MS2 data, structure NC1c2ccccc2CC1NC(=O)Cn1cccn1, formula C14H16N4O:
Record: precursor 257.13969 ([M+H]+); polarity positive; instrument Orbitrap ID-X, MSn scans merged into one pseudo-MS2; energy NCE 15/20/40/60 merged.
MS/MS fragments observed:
x <- c(240.11319, 222.10279, 144.08083, 132.08073, 131.07287, 130.06506, 129.06980, 128.06196, 115.05415, 81.04461, 54.03378, 53.03853)
relInt <- c(1.000, 0.177, 0.137, 0.134, 0.039, 0.056, 0.165, 0.102, 0.055, 0.865, 0.052, 0.061)
